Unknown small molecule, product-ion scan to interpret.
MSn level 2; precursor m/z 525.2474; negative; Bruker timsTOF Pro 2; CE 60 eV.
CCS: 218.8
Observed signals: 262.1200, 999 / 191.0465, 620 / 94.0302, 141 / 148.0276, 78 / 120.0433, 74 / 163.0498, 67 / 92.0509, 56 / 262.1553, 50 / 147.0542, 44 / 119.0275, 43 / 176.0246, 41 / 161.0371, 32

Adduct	[2M-H]-
Neutral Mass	263.1270
Precursor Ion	C26H33N6O6-
Fragments	262.1200 C13H16N3O3-; 191.0465 C9H7N2O3-; 163.0498 C8H7N2O2-; 161.0371 C8H5N2O2-; 94.0302 C5H4NO-; 92.0509 C6H6N-
Formula	C13H17N3O3
Rdbe	7
Groups	amide; pyridine; pyrrolidine
Smiles	CC(NC(=O)c1cncc(O)c1)C(=O)N1CCCC1
